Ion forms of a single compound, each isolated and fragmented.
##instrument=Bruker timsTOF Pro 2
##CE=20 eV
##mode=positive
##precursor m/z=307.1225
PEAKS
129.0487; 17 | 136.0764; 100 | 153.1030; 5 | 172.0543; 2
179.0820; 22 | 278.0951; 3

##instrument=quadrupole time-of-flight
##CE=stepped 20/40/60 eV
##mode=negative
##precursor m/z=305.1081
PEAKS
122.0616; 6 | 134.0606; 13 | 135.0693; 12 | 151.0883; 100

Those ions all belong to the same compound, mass 306.1152 from 307.1225 as [M+H]+, 306.1154 from 305.1081 as [M-H]-.
Formula: C14H18N4O2S
Fragments: from the [M-H]- precursor, 151.0883 C8H11N2O-, 134.0606 C8H8NO-, 122.0616 C7H8NO-
Smiles: Cc1cc(C)c(CNC(=O)NCc2cnc(C)s2)c(=O)[nH]1
